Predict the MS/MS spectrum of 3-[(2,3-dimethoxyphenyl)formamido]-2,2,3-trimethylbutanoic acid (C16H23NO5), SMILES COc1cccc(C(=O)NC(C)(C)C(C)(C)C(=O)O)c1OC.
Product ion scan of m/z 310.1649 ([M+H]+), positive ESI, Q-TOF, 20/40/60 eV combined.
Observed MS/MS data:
77.0393 = 4 <C6H5+>
121.0290 = 8 <C7H5O2+>
122.0368 = 19 <C7H6O2+>
150.0318 = 6
165.0559 = 100 <C9H9O3+>
182.0820 = 9 <C9H12NO3+>
222.1129 = 2 <C12H16NO3+>
292.1552 = 5 <C16H22NO4+>
310.1658 = 6 <C16H24NO5+>
Collision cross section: 169.9
